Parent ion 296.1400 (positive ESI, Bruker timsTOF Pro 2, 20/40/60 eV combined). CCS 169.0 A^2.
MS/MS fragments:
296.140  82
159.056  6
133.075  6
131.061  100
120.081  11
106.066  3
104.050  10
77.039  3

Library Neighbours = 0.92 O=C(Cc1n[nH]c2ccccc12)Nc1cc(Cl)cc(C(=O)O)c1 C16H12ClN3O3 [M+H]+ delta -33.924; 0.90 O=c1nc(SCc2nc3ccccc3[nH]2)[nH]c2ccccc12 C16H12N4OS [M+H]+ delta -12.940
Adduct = [M+H]+
Candidate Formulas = C10H17N9S (-0.1 ppm), C17H17N3O2 (+2.2 ppm), C14H21N3O2S (-9.2 ppm); 22 CHNOPSFCl formulas within 10 ppm
Formula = C17H17N3O2
Fragments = 131.061 C8H7N2+; 120.081 C8H10N+; 104.050 C7H6N+
Groups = amide, alcohol, benzene ring, pyridine
Smiles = O=C(Cc1c[nH]c2ncccc12)Nc1ccc(CCO)cc1
Name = N-[4-(2-hydroxyethyl)phenyl]-2-{1H-pyrrolo[2,3-b]pyridin-3-yl}acetamide
